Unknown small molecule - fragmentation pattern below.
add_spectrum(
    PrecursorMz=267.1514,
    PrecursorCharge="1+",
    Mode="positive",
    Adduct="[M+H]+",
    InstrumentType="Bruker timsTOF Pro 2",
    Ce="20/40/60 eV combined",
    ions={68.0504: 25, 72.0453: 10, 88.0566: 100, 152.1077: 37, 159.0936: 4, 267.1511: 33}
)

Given [M+H]+, one obtains M = 267.1514 - 1.0073 = 266.1441 Da.
Formula: C14H19FN2O2, +4.0 ppm, RDBE 6 (one of 13 candidates at 10 ppm).
Major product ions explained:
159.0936 C7H12FN2O+, loss of C7H8O
88.0566 C4H7FN+, loss of C10H13NO2
72.0453 C3H6NO+, loss of C11H14FNO
68.0504 C4H6N+, loss of C10H14FNO2
Fragment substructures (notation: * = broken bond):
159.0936 *CCNC(=O)C1CC(F)CN1
88.0566 *C1CC(F)CN1
72.0453 *CCNC(*)=O
68.0504 *C1CNC(*)C1
Verdict: Cc1ccccc1OCCNC(=O)C1CC(F)CN1 (formula C14H19FN2O2).
